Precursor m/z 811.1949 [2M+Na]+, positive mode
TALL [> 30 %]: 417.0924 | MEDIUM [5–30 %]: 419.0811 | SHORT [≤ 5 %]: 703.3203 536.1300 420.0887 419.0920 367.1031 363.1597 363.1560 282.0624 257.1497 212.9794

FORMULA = C18H22N2O4S2
RDBE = 9
SMILES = CCOc1ccc(S(=O)(=O)N2CCN(C(=O)c3sccc3C)CC2)cc1
INSTRUMENT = Bruker timsTOF Pro 2
COLLISION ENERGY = stepped 20/40/60 eV
CCS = 284.4
